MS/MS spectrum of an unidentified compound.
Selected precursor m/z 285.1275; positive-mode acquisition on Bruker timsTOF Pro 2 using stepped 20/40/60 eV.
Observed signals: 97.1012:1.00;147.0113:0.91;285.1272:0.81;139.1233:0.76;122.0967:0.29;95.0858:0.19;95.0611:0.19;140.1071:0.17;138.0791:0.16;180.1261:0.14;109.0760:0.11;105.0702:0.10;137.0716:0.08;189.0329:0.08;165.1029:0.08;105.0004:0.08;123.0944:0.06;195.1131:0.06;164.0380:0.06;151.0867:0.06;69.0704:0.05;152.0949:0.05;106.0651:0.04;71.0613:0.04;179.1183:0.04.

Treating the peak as [M+H]+ leaves a neutral of 285.1275 - 1.0073 = 284.1202 Da.
Formula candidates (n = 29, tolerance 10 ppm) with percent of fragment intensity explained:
C10H21FN2O4S -1.3 ppm, 67%
C11H14F2N6O +1.8 ppm, 91%
C8H15F3N6O2 -2.2 ppm, 66%
C13H20N2O3S +2.7 ppm, 94%
C9H19F2N4O2P -4.0 ppm, 67%
We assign C13H20N2O3S, which fits the MS/MS peaks best (+2.7 ppm; RDBE = 5).
Assigned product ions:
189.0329 C6H9N2O3S+, loss of C7H12
180.1261 C10H16N2O+, loss of C3H5O2S
139.1233 C8H15N2+, loss of C5H6O3S
138.0791 C7H10N2O+, loss of C6H11O2S
137.0716 C7H9N2O+, loss of C6H12O2S
109.0760 C6H9N2+, loss of C7H12O3S
97.1012 C7H13+, loss of C6H8N2O3S
95.0858 C7H11+, loss of C6H10N2O3S
95.0611 C5H7N2+, loss of C8H14O3S
Substructure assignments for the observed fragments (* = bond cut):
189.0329 *c1noc(CS(=O)(=O)C2CC2)n1
180.1261 *Cc1nc(C2CCCC(C)C2)no1
97.1012 *C1CCCC(C)C1
95.0858 *C1CCCC(C)C1
Answer: 5-[(cyclopropanesulfonyl)methyl]-3-(3-methylcyclohexyl)-1,2,4-oxadiazole; C13H20N2O3S; CC1CCCC(c2noc(CS(=O)(=O)C3CC3)n2)C1
